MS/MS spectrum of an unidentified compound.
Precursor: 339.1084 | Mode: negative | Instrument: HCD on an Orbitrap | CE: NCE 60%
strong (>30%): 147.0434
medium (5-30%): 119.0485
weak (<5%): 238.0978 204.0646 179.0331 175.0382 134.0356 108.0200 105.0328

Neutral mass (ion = [M-H]-): 339.1084 + 1.0073 = 340.1157 Da.
Of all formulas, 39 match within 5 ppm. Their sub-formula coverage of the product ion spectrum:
C10H13FN10O3 +0.2 ppm, 100%
C12H16F4N4O3 -0.5 ppm, 100%
C11H17N8O3P -1.3 ppm, 100%
C12H17ClN8O2 -1.8 ppm, 99%
C17H16N4O4 -4.3 ppm, 100%
Coverage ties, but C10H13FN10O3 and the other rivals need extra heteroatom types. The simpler C17H16N4O4 is right (-4.3 ppm; RDBE 12).
Here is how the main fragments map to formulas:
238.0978 C14H12N3O-, loss of C3H3NO3
147.0434 C7H5N3O-, loss of C10H10NO3
119.0485 C6H5N3-, loss of C11H10NO4
Fragment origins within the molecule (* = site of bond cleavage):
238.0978 *c1c(=O)cc(CCc2ccccc2)n2[nH]cnc12
147.0434 *Cc1cc(=O)c(*)c2nc[nH]n12
Identified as Enarodustat (C17H16N4O4); SMILES: O=C(O)CNC(=O)c1c(=O)cc(CCc2ccccc2)n2[nH]cnc12
